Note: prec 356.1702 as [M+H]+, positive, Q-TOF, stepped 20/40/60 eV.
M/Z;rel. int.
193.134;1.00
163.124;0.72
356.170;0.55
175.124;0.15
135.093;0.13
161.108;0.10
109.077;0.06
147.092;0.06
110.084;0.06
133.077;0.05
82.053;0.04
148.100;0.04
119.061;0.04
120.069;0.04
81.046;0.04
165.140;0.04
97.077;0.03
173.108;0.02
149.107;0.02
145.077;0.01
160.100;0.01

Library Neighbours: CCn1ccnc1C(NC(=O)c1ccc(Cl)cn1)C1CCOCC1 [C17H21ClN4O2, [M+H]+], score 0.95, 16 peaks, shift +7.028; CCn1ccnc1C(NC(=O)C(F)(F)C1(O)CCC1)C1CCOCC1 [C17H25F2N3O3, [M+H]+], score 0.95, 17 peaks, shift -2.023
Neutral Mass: 355.1620
Formula: C16H20F3N5O
Fragments: 193.134 C11H17N2O+; 82.053 C4H6N2+
Rdbe: 8
Smiles: CCn1ccnc1C(Nc1nccc(C(F)(F)F)n1)C1CCOCC1
